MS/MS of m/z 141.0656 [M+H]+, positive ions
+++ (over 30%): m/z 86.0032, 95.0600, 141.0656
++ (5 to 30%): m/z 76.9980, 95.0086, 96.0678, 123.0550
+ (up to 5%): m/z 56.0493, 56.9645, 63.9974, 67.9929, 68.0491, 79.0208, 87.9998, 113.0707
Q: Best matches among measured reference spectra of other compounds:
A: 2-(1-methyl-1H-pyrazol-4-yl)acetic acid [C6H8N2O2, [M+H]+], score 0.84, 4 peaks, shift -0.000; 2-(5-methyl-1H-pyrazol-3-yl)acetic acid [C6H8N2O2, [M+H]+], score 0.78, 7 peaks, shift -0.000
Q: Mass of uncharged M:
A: 140.0586
Q: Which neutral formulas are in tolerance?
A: C6H8N2O2 (-1.8 ppm)
Q: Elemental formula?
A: C6H8N2O2
Q: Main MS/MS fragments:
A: 123.0550 C6H7N2O+, 96.0678 C5H8N2+, 95.0600 C5H7N2+
Q: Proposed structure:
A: Cn1nccc1CC(=O)O
Q: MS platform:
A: Orbitrap ID-X
Q: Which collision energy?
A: NCE 30
